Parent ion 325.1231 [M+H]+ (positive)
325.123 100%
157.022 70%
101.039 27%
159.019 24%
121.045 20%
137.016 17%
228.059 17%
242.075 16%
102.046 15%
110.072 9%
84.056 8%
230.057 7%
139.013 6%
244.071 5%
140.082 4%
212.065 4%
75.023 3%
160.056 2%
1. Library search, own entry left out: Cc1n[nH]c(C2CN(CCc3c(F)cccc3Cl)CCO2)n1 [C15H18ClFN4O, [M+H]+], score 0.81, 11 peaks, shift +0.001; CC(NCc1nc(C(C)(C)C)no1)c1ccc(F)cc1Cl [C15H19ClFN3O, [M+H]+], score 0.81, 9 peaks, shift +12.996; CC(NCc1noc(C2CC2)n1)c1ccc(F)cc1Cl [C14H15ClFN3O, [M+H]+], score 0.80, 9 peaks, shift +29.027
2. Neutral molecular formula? C15H18ClFN4O
3. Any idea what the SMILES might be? Cn1cnnc1C1CN(CCc2c(F)cccc2Cl)CCO1
4. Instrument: Bruker timsTOF Pro 2
5. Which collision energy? 20/40/60 eV combined
6. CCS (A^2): 164.4
